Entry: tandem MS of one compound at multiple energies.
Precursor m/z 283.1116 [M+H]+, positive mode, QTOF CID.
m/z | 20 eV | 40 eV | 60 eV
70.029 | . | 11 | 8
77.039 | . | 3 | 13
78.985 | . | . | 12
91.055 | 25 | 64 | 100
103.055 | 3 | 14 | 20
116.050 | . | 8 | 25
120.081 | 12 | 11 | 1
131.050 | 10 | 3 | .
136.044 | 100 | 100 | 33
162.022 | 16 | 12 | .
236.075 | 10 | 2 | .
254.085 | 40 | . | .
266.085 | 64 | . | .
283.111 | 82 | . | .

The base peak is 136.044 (C4H10NO2S+) when the collision energy is low and 91.055 (C7H7+) when it is high.
- Note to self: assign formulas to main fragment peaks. 266.085 C13H16NO3S+, 254.085 C12H16NO3S+, 162.022 C5H8NO3S+, 136.044 C4H10NO2S+, 131.050 C9H7O+, 120.081 C8H10N+, 116.050 C8H6N+, 103.055 C8H7+
- Formula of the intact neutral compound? C13H18N2O3S
- In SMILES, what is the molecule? NCC(C(=O)N1CCS(=O)(=O)CC1)c1ccccc1
